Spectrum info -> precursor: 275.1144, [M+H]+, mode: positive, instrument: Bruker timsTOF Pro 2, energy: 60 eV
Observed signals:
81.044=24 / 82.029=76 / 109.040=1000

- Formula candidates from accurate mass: C13H14N4O3 (+1.9 ppm), C9H19FO8 (+2.7 ppm), C8H14F4N4O2 (+6.7 ppm), C13H14F4N2 (-8.0 ppm); 27 CHNOPSFCl formulas within 10 ppm
- Composition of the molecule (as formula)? C13H14N4O3
- Formula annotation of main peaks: 109.040 C5H5N2O+
- Structure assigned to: N-[4-(carbamoylmethoxy)phenyl]-1-methyl-1H-pyrazole-4-carboxamide
- 2D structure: Cn1cc(C(=O)Nc2ccc(OCC(N)=O)cc2)cn1
